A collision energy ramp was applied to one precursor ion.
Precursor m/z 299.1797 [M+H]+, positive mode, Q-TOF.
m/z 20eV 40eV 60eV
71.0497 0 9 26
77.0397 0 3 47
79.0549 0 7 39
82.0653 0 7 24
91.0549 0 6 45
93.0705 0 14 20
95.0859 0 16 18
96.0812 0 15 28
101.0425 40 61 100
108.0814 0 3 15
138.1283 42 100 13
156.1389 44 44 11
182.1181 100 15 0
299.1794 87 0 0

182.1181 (C10H16NO2+) rules the low-energy spectrum, and 101.0425 (C5H9S+) rules the high-energy one.
Key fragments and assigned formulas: 182.1181 C10H16NO2+, 156.1389 C9H18NO+, 138.1283 C9H16N+, 108.0814 C7H10N+, 101.0425 C5H9S+, 96.0812 C6H10N+, 95.0859 C7H11+, 93.0705 C7H9+. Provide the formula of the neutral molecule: C15H26N2O2S. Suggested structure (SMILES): C1CCC(C2CCN(C(=O)NCC3CCCS3)CC2)O1. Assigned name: 4-(oxolan-2-yl)-N-[(thiolan-2-yl)methyl]piperidine-1-carboxamide.
